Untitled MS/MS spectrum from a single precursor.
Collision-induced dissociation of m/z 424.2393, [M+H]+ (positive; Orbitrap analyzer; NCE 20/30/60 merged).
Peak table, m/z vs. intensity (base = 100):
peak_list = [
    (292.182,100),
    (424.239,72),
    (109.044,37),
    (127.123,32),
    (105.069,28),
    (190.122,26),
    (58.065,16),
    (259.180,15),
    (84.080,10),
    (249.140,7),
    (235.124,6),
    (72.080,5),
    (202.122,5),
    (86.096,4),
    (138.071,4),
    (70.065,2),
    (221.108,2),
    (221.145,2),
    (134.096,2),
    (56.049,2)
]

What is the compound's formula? C25H30FN3O2
Annotated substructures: amide; lactam; tertiary amine; benzene ring; aryl fluoride
Proposed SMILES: Cc1cccc(CC(=O)N2CCCN(C3CCN(Cc4ccc(F)cc4)C3=O)CC2)c1
Molecule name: 1-[(4-FLUOROPHENYL)METHYL]-3-{4-[2-(3-METHYLPHENYL)ACETYL]-1,4-DIAZEPAN-1-YL}PYRROLIDIN-2-ONE
